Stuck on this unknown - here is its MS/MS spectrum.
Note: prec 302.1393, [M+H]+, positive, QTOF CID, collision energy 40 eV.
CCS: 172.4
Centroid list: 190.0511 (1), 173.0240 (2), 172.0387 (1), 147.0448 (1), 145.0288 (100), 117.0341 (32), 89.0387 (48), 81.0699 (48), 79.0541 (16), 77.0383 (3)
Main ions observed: 145.0288 C9H5O2+; 117.0341 C8H5O+; 81.0699 C6H9+; 79.0541 C6H7+; 77.0383 C6H5+
Suggest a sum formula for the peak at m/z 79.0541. C6H7+
What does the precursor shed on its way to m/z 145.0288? C8H15NO2
Motif-indicating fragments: 77.0383 = phenyl
Which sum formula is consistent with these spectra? C17H19NO4
Sum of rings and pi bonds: 9
Structure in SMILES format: COC1(C(C)NC(=O)c2cc3ccccc3c(=O)o2)CCC1
